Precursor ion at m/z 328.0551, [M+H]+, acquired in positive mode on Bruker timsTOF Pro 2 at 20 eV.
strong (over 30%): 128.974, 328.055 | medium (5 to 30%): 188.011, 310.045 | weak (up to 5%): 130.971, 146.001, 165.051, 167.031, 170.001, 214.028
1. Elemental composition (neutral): C15H12ClF2NO3
2. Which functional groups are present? amide, alcohol, benzene ring, pyrrolidine, furan, aryl fluoride, aryl chloride
3. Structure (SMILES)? O=C(c1ccoc1Cl)N1CC(O)CC1c1cc(F)ccc1F
